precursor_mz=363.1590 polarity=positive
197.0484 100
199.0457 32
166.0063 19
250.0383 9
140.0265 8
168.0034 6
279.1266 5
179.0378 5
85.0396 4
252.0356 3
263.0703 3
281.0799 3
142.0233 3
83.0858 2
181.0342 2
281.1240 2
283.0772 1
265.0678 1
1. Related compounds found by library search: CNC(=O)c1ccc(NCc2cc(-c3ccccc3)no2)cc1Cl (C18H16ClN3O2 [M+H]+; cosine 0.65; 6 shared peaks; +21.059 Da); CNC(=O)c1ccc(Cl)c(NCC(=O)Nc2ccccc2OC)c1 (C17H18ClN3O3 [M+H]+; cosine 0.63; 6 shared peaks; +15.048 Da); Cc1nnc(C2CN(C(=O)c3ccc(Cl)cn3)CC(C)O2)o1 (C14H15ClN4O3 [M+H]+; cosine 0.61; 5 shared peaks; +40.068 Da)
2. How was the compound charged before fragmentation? [M+H]+
3. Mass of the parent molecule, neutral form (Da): 362.1510
4. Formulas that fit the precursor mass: C18H23ClN4O2 (+2.1 ppm), C18H22F4O3 (+3.4 ppm), C16H19F5N4 (-3.5 ppm), C11H25F3N6S2 (-4.7 ppm), C14H27N4O3PS (-6.7 ppm); 87 CHNOPSFCl formulas within 10 ppm
5. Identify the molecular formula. C18H23ClN4O2
6. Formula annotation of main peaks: 279.1266 C15H20ClN2O+; 263.0703 C12H12ClN4O+; 250.0383 C11H9ClN3O2+; 197.0484 C9H10ClN2O+; 179.0378 C9H8ClN2+; 166.0063 C8H5ClNO+; 140.0265 C7H7ClN+; 85.0396 C3H5N2O+
7. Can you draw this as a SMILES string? Cc1noc(CNc2ccc(C(=O)N(C)C3CCCCC3)c(Cl)c2)n1
8. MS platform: Bruker timsTOF Pro 2
9. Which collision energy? 40 eV
10. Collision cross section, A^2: 188.6
